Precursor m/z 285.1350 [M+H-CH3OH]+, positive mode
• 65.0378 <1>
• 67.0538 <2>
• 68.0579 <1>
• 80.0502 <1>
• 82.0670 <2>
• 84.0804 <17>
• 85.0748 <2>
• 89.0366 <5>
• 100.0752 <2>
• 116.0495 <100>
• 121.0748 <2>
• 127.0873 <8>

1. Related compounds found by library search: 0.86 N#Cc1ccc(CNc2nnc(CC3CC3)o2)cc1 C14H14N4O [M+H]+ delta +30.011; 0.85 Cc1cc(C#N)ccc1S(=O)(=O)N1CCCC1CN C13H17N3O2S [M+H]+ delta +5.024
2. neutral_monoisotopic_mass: 316.1535
3. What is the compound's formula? C16H20N4O3
4. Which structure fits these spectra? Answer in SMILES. COC(=O)N1CCCC(NC(=O)NCc2ccc(C#N)cc2)C1
5. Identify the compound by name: methyl 3-({[(4-cyanophenyl)methyl]carbamoyl}amino)piperidine-1-carboxylate
6. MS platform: Bruker timsTOF Pro 2
7. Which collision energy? 40 eV
8. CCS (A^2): 168.3
